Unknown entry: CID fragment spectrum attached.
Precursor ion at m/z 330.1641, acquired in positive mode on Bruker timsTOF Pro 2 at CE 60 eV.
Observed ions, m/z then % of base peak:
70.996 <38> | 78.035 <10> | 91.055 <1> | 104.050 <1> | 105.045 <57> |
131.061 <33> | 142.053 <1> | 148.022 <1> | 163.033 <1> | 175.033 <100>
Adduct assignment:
[M+H]+
Formula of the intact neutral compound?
C18H23N3OS
Proposed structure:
CCOC1CC2(CCN(Cc3cnc(-c4ccccn4)s3)C2)C1
Compound:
2-ethoxy-6-{[2-(pyridin-2-yl)-1,3-thiazol-5-yl]methyl}-6-azaspiro[3.4]octane
